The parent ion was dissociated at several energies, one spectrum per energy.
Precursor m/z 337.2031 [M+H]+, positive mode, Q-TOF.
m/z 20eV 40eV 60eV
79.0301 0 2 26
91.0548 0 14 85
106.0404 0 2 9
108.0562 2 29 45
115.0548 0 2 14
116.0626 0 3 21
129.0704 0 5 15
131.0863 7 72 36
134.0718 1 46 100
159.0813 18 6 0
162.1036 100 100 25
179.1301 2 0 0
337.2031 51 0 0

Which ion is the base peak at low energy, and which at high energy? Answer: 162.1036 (C9H12N3+) and 134.0718 (C7H8N3+), respectively.
Formula: C20H24N4O
Smiles: CC1(c2ccccc2C(=O)NC2CCCN(c3ncccn3)C2)CC1
